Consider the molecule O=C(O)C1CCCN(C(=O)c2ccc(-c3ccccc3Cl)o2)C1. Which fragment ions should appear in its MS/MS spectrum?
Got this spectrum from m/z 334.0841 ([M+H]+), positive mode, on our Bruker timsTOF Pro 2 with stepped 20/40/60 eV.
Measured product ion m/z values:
**s [above 30% of base peak]** 334.085 [C17H17ClNO4+]; 205.006 [C11H6ClO2+]; 149.016 [C9H6Cl+]
**m [5-30%]** 316.075 [C17H15ClNO3+]; 288.079 [C16H15ClNO2+]
**w [below 5%]** 138.056 [C7H8NO2+]; 114.047 [C9H6+]
